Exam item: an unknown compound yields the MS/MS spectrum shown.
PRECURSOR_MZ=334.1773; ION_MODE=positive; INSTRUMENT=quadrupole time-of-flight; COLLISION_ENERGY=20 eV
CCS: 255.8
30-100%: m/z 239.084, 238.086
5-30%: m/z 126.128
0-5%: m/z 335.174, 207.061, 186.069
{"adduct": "[M+H]+", "formula": "C17H23N3O4", "groups": "amide; pyridine", "smiles": "CC1CCCCC1OCCNC(=O)Cn1c(=O)oc2cccnc21"}
